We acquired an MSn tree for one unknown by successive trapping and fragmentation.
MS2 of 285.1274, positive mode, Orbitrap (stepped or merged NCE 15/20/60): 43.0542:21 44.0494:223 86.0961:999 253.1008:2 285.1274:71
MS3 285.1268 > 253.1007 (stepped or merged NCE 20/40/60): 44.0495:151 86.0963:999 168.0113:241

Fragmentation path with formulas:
C13H21N2O3S+ -(CH4O)-> C12H17N2O2S+
- What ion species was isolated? [M+H]+
- Suggest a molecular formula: C13H20N2O3S
- What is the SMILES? CCCNC(C)C(=O)Nc1c(C)csc1C(=O)OC
- Compound: Articaine
